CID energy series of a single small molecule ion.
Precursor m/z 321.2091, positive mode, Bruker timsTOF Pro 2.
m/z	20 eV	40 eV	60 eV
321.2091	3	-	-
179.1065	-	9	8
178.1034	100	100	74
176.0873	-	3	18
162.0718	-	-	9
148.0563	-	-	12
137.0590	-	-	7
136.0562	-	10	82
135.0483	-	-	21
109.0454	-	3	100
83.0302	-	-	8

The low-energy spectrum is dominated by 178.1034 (C11H13FN+), the high-energy spectrum by 109.0454 (C7H6F+).
adduct: [M+H]+
fragments: 178.1034 C11H13FN+; 176.0873 C11H11FN+; 148.0563 C9H7FN+; 136.0562 C8H7FN+; 135.0483 C8H6FN+; 109.0454 C7H6F+
formula: C17H25FN4O
smiles: NC(=O)NC1CCN(Cc2c(F)cccc2N2CCCC2)CC1
